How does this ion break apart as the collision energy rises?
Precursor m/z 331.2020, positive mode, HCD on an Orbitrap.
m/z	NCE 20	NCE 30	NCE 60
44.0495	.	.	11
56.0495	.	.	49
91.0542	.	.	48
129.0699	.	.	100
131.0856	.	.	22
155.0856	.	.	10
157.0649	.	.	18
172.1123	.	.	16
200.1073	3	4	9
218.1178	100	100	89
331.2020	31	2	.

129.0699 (C10H9+) becomes the base peak at high energy, while 218.1178 (C13H16NO2+) holds that role at low energy.
adduct: [M+H]+
formula: C19H26N2O3
smiles: CC(C(=O)NC1CCCC1)N1CC(C(=O)O)C(c2ccccc2)C1
